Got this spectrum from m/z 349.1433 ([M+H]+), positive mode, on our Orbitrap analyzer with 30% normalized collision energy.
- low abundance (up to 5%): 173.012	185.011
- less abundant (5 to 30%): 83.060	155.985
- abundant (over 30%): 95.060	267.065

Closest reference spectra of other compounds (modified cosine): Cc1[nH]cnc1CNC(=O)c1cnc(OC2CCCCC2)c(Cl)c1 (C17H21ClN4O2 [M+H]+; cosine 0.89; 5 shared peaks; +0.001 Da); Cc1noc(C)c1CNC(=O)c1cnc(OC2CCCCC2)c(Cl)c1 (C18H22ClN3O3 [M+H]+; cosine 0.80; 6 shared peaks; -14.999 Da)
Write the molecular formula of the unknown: C17H21ClN4O2
SMILES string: Cc1[nH]ncc1CNC(=O)c1cnc(OC2CCCCC2)c(Cl)c1
